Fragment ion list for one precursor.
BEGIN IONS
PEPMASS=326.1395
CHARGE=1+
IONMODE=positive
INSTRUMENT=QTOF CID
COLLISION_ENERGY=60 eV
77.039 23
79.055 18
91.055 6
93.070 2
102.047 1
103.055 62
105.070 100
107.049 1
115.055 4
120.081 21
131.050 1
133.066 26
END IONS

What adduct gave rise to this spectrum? [M+H]+. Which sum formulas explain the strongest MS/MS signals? 133.066 C9H9O+; 120.081 C8H10N+; 105.070 C8H9+; 103.055 C8H7+; 77.039 C6H5+. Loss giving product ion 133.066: C10H11NO3. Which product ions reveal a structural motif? 91.055 = benzyl/tropylium, 77.039 = phenyl. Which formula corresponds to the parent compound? C19H19NO4. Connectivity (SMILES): O=C(NCC(C(=O)O)c1ccccc1)C1COc2ccccc2C1. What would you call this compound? 3-[(3,4-dihydro-2H-1-benzopyran-3-yl)formamido]-2-phenylpropanoic acid.
